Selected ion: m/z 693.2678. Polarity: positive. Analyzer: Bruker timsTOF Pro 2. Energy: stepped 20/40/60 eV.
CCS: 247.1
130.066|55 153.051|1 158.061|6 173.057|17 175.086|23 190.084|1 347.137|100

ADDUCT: [2M+H]+
FORMULA: C19H17F3N2O
FRAGMENTS: 347.137 C19H18F3N2O+; 175.086 C10H11N2O+; 173.057 C9H8F3+; 130.066 C9H8N+
RDBE: 11
SMILES: CC(NC(=O)Cc1c[nH]c2ccccc12)c1ccc(C(F)(F)F)cc1
